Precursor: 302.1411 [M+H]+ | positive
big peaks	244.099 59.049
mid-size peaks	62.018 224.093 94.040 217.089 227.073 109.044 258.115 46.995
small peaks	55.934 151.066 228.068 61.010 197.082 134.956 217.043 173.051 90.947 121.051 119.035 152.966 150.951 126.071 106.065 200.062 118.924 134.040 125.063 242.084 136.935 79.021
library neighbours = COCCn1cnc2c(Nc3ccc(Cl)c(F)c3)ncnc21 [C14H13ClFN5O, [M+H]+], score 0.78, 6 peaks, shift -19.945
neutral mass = 301.1339
formula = C15H16FN5O
fragments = 244.099 C12H11FN5+; 227.073 C12H8FN4+; 224.093 C12H10N5+; 109.044 C7H6F+; 59.049 C3H7O+
diagnostic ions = 109.044 = fluorobenzyl
smiles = COCCn1cnc2c(Nc3cc(F)ccc3C)ncnc21
instrument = Orbitrap ID-X
collision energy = NCE 60
